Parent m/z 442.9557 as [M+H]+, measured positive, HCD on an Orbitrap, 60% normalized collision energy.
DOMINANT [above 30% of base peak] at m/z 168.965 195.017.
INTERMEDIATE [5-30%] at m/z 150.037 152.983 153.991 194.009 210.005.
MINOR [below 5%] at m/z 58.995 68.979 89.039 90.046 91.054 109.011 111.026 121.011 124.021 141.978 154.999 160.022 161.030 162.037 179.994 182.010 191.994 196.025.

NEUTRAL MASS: 441.9479
PRECURSOR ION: C16H16BrN2O2S3+
FRAGMENTS: 196.025 C9H10NS2+, 195.017 C9H9NS2+, 194.009 C9H8NS2+, 168.965 C7H6Br+, 90.046 C7H6+
FORMULA: C16H15BrN2O2S3
GROUPS: sulfonamide, benzene ring, thiophene, thiazole, aryl bromide
SMILES: Cc1nc(-c2cc(S(=O)(=O)NCc3ccc(Br)cc3)c(C)s2)cs1
